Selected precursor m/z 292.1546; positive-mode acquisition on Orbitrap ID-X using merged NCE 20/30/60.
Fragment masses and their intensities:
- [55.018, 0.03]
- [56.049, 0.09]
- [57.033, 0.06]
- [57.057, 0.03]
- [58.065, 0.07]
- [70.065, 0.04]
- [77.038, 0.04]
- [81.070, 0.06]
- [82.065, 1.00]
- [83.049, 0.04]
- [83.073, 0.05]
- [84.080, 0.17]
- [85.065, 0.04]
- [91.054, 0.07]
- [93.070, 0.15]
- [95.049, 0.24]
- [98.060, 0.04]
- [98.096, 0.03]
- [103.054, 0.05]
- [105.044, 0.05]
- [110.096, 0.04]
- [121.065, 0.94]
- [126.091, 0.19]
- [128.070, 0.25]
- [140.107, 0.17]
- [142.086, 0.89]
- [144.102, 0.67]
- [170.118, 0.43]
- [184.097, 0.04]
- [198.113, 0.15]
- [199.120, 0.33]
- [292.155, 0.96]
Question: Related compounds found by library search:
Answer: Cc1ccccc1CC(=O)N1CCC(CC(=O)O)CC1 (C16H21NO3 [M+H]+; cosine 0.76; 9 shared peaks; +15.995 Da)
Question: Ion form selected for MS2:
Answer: [M+H]+
Question: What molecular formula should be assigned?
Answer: C16H21NO4
Question: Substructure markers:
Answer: 84.080 = tetrahydropyridinium (piperidine type)
Question: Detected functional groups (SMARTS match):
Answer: carboxylic acid, amide, benzene ring, piperidine
Question: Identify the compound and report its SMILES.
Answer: CC(Oc1ccccc1)C(=O)N1CCC(CC(=O)O)CC1
